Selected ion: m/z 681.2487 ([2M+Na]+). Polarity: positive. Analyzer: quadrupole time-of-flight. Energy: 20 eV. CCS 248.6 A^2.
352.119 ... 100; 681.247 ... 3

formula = C16H16FN5O2
